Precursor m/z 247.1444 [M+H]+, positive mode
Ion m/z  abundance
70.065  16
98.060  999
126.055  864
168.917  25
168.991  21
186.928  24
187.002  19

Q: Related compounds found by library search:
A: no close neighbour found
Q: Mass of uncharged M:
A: 246.1368
Q: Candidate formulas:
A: C14H18N2O2 (+1.2 ppm), C7H18N8S (-1.6 ppm), C11H19FN2O3 (-3.4 ppm), C9H19ClN6 (+4.7 ppm)
Q: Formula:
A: C14H18N2O2
Q: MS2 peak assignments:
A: 126.055 C6H8NO2+; 98.060 C5H8NO+
Q: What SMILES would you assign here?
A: Cc1cccc(C)c1NC(=O)CN1CCCC1=O
Q: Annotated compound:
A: Nefiracetam
Q: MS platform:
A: Orbitrap ID-X
Q: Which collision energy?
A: NCE 20
